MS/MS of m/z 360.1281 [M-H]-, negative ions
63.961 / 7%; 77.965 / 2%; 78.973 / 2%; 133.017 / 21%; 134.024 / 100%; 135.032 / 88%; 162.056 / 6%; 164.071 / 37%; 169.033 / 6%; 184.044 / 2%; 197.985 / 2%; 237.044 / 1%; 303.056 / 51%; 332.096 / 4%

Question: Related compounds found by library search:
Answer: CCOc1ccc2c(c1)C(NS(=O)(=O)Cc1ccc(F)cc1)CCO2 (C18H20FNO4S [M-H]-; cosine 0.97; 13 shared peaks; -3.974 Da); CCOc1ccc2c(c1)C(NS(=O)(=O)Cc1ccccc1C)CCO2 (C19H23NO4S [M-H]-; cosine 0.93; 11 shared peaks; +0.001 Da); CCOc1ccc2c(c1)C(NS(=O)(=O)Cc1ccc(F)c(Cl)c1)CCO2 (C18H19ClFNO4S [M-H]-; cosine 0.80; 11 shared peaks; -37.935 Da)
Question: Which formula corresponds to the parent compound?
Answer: C19H23NO4S
Question: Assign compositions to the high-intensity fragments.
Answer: 332.096 C17H18NO4S-; 303.056 C15H13NO4S-; 169.033 C8H9O2S-; 164.071 C9H10NO2-; 162.056 C9H8NO2-; 63.961 O2S-
Question: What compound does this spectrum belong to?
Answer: N-(6-ethoxy-3,4-dihydro-2H-1-benzopyran-4-yl)-1-(3-methylphenyl)methanesulfonamide
Question: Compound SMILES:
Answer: CCOc1ccc2c(c1)C(NS(=O)(=O)Cc1cccc(C)c1)CCO2
Question: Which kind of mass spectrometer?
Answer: Bruker timsTOF Pro 2
Question: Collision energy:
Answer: 40 eV
Question: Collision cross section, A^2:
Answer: 185.1
